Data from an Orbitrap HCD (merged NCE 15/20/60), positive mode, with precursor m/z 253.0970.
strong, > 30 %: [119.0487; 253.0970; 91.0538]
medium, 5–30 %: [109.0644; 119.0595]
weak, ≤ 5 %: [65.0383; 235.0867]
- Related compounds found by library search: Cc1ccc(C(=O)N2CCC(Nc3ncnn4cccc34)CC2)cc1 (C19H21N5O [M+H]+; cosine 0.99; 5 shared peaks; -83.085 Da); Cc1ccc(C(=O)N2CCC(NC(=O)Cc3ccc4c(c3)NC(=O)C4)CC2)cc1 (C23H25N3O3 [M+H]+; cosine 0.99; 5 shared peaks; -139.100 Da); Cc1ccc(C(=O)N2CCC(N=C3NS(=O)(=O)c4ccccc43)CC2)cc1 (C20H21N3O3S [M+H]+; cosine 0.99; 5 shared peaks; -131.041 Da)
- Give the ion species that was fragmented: [M+H]+
- Assigned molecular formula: C15H12N2O2
- For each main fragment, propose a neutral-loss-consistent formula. 119.0595 C7H7N2+; 119.0487 C8H7O+; 91.0538 C7H7+
- Give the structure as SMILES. Cc1ccc(C(=O)Nc2noc3ccccc23)cc1
- Which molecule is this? BAMB-4
